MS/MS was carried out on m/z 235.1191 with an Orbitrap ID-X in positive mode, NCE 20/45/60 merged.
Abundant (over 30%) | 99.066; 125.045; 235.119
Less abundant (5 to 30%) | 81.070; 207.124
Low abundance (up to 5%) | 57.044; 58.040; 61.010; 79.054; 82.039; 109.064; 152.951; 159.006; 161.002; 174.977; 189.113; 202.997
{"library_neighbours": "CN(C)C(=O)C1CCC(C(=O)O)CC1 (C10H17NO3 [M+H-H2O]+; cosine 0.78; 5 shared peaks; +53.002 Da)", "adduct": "[M+H-H2O]+", "formula": "C11H16N4O3", "fragments": "207.124 C10H15N4O+; 125.045 C4H5N4O+; 99.066 C3H7N4+; 81.070 C6H9+; 79.054 C6H7+", "smiles": "c1(C)nc(NC(=O)C2CCCC(C(=O)O)C2)n[nH]1"}
